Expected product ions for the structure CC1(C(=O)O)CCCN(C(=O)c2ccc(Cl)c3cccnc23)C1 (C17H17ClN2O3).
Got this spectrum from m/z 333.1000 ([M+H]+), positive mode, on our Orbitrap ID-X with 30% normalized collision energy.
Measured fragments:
98.0963: 5 = C6H12N+ | 190.0053: 100 = C10H5ClNO+ | 208.0160: 38 | 287.0948: 13 = C16H16ClN2O+ | 333.0996: 10 = C17H18ClN2O3+
